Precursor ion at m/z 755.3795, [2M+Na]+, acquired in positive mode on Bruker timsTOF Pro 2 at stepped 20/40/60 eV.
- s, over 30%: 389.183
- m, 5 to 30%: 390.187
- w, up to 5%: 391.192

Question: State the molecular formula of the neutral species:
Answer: C22H26N2O3
Question: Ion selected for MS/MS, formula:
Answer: C44H52N4NaO6+
Question: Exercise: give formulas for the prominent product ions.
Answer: 389.183 C22H26N2NaO3+
